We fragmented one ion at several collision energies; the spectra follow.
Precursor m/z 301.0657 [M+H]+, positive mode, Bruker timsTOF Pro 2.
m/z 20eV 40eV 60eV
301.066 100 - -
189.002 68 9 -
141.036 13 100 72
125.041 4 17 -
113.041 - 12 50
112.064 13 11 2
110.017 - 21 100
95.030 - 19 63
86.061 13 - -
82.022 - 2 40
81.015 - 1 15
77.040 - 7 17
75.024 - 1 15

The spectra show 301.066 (C12H14FN2O4S+) as the strongest signal at low energy, with 110.017 (C6H3FO+) taking its place at high energy.
{"fragments": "189.002 C7H6FO3S+; 125.041 C7H6FO+; 113.041 C6H6FO+; 112.064 C5H8N2O+; 110.017 C6H3FO+; 95.030 C6H4F+; 82.022 C5H3F+; 81.015 C5H2F+", "formula": "C12H13FN2O4S", "smiles": "COc1ccc(S(=O)(=O)Nc2onc(C)c2C)c(F)c1"}
